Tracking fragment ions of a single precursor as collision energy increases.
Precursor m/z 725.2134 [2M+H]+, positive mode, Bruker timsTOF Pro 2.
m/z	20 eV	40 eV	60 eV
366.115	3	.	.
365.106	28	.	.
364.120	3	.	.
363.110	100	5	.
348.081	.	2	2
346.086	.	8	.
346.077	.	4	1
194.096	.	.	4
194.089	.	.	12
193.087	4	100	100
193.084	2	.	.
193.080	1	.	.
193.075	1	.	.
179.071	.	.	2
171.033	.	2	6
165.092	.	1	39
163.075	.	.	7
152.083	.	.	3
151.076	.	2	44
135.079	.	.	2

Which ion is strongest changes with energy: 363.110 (C18H20ClN2O4+) at the low end, 193.087 (C11H13O3+) at the high end.
formula	C18H19ClN2O4
smiles	COc1cc(CCC(=O)Nc2ccc(Cl)c(C(N)=O)c2)cc(OC)c1
